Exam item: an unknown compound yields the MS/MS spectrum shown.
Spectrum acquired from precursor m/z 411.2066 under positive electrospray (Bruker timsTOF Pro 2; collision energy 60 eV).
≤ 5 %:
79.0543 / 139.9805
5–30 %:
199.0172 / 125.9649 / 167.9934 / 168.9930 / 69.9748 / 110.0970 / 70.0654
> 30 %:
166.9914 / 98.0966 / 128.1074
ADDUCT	[M+H]+
FORMULA	C19H30N4O4S
SMILES	COC(=O)c1c(C)nsc1NC(=O)N1CCC(CN2CC(C)OC(C)C2)CC1
